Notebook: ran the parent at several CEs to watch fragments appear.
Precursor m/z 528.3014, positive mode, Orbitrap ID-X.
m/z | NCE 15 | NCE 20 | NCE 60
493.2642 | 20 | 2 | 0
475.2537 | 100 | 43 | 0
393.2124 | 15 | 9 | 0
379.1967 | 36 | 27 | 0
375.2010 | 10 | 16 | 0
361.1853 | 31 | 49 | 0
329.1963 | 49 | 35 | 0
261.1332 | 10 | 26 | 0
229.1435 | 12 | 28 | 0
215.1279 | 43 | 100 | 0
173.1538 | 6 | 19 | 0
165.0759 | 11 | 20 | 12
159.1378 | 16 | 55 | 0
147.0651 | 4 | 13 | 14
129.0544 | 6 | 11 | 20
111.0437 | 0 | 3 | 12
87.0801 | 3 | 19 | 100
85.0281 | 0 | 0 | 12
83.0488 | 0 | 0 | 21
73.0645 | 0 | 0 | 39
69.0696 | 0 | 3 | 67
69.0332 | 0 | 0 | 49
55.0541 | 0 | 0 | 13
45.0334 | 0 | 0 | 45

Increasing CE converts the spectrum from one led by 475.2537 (C23H39O10+) to one led by 87.0801 (C5H11O+).
1. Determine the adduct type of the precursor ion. [M+NH4]+
2. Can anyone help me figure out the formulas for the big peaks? 493.2642 C23H41O11+; 475.2537 C23H39O10+; 393.2124 C18H33O9+; 379.1967 C17H31O9+; 375.2010 C18H31O8+; 361.1853 C17H29O8+; 329.1963 C17H29O6+; 261.1332 C12H21O6+
3. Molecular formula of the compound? C23H42O12
4. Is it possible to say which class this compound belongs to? Depsipeptides
5. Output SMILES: CC(C)C(OC(=O)C(O)C(C)CC)C(=O)OC(C(=O)OCC(O)C(O)C(O)C(O)CO)C(C)CC
